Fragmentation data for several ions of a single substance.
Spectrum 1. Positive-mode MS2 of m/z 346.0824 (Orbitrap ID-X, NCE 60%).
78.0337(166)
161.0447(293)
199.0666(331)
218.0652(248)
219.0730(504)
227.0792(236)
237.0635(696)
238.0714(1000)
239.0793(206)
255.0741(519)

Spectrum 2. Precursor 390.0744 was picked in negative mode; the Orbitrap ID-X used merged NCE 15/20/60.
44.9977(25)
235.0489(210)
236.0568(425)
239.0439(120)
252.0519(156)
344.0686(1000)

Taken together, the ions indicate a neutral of 345.0751 from 346.0824 as [M+H]+; 345.0762 from 390.0744 as [M+HCOO]-.
Question: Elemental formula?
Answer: C14H14F3N3O2S
Question: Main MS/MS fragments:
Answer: from the [M+H]+ precursor, 239.0793 C12H10F3N2+, 237.0635 C12H8F3N2+, 219.0730 C12H9F2N2+, 199.0666 C12H8FN2+, 78.0337 C5H4N+
Question: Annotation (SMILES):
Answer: FC(F)(F)c1cccc(Nc2ccc(S(=O)(=O)N(C)C)cn2)c1
